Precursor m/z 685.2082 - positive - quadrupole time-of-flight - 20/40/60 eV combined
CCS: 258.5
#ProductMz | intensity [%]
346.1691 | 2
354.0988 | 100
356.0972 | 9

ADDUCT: [2M+Na]+
FORMULA: C14H21NO6S
SMILES: COCC(CCO)NS(=O)(=O)c1cccc(C(=O)OC)c1C
